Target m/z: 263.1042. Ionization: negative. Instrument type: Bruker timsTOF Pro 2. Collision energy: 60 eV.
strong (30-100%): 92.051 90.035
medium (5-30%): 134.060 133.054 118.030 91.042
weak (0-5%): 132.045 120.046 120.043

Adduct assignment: [M-H]-. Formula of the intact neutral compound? C13H16N2O4. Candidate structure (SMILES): O=C(COC(=O)c1cccc(NC(C)=O)c1)NCC.
